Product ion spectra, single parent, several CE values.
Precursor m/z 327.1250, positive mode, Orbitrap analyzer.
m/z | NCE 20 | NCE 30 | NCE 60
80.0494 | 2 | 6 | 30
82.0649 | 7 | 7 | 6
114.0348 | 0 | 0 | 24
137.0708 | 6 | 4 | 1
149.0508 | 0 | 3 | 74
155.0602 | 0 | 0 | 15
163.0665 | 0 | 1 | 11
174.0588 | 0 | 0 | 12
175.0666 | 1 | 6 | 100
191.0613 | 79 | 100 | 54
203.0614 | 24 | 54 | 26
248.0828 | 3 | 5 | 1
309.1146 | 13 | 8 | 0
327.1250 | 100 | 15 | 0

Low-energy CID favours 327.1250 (C17H16FN4O2+), whereas high-energy CID favours 175.0666 (C10H8FN2+).
Which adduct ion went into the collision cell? [M+H]+. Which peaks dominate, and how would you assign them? 309.1146 C17H14FN4O+; 203.0614 C11H8FN2O+; 191.0613 C10H8FN2O+; 175.0666 C10H8FN2+; 174.0588 C10H7FN2+; 163.0665 C9H8FN2+; 155.0602 C10H7N2+; 149.0508 C8H6FN2+. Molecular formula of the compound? C17H15FN4O2. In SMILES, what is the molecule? O=C(Cn1cccc1)N1CCc2nc3ccc(F)cn3c(=O)c2C1.
